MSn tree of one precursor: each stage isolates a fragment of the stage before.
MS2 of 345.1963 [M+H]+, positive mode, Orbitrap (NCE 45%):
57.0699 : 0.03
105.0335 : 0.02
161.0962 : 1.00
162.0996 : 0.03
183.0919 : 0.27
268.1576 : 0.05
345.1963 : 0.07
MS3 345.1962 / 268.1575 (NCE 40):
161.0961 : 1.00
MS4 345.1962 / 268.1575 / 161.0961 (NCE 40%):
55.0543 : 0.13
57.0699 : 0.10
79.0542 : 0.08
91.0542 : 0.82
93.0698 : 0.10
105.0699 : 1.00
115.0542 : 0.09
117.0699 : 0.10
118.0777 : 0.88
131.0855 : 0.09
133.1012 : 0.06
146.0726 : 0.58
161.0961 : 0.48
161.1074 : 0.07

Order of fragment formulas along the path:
C23H25N2O+, minus C6H5 gives C17H20N2O+, minus C6H7N2 gives C11H13O+
formula	C23H24N2O
smiles	CC(C)(C)c1ccc(C(=O)Nc2ccc(Nc3ccccc3)cc2)cc1
